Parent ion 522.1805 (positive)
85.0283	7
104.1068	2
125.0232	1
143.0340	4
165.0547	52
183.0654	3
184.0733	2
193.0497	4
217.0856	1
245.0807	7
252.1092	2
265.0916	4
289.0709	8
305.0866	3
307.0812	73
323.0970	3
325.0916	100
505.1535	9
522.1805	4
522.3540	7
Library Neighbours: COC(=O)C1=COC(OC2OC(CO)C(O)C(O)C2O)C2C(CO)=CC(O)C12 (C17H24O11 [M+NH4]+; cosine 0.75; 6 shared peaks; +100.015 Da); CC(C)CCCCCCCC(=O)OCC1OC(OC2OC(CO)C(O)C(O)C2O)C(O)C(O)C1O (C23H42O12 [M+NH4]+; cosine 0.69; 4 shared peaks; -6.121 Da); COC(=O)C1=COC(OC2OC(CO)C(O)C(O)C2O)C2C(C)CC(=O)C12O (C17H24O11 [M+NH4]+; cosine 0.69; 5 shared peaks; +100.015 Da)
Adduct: [M+NH4]+
Formula: C21H28O14
Neutral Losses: H3N (ammonia from the adduct) to 505.1535
Rdbe: 8
Smiles: Cc1c2cc(c(C(=O)O)c1C)OC1OC(C(O)C(O)C1O)C(O)C(O)C1OC(O2)C(O)C(O)C1O
Instrument: Orbitrap ID-X
Collision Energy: NCE 15%
